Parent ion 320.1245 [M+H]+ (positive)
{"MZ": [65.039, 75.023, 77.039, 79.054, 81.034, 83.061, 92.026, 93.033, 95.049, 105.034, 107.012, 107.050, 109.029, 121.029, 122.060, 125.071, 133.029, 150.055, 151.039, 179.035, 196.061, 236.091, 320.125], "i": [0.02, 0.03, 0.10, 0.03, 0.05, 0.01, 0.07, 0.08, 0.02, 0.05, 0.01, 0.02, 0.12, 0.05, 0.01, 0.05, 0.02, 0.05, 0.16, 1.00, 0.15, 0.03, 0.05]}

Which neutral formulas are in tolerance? C15H23ClFNOS (-0.2 ppm), C15H17N3O5 (+1.3 ppm), C8H14F5N7O (-2.4 ppm), C15H17F4NO2 (-7.3 ppm), C10H23FNO7P (-7.5 ppm); 49 CHNOPSFCl formulas within 10 ppm. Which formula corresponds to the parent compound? C15H17N3O5. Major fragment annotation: 196.061 C9H10NO4+, 179.035 C9H7O4+, 151.039 C8H7O3+, 150.055 C8H8NO2+, 125.071 C6H9N2O+, 105.034 C7H5O+, 93.033 C6H5O+, 77.039 C6H5+. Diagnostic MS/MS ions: 105.034 = benzoyl, 77.039 = phenyl. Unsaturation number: 9. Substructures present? carboxylic acid; amide; benzene ring. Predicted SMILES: Cc1nc(C(C)(C)NC(=O)c2cccc(OCC(=O)O)c2)no1. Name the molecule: 2-(3-{[2-(5-methyl-1,2,4-oxadiazol-3-yl)propan-2-yl]carbamoyl}phenoxy)acetic acid. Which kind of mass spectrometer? Bruker timsTOF Pro 2. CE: stepped 20/40/60 eV. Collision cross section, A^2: 175.9.
